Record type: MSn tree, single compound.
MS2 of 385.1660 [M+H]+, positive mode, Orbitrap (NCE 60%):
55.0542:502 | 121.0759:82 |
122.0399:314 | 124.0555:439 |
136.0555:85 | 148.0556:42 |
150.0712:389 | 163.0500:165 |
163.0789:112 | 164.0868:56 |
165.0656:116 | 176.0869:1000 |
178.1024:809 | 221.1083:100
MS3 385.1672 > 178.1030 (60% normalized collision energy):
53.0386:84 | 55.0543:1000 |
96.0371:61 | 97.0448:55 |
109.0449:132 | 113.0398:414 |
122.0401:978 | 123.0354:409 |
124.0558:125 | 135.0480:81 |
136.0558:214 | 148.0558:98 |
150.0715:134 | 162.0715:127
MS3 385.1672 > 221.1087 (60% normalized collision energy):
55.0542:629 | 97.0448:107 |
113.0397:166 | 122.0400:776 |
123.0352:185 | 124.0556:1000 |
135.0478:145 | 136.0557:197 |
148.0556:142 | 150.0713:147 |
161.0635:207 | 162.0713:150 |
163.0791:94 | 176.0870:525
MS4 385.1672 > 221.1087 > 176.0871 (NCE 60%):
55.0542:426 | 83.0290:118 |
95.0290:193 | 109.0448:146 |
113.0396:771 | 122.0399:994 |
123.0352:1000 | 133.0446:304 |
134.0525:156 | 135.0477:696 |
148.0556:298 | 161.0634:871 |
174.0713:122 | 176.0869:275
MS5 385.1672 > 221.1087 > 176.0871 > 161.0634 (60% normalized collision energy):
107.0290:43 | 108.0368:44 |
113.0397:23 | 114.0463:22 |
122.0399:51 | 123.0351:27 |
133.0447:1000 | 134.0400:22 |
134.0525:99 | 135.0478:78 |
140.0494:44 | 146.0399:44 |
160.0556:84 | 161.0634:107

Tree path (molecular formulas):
C20H22FN4O3+ -(C9H9N3O3)-> C11H13FN+
C20H22FN4O3+ -(C8H8N2O2)-> C12H14FN2O+ -(CH3NO)-> C11H11FN+ -(CH3)-> C10H8FN+
Question: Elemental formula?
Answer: C20H21FN4O3
Question: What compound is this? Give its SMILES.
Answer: Cn1c(=O)oc2cc(NC(=O)NCC3CCN(c4ccc(F)cc4)C3)ccc21
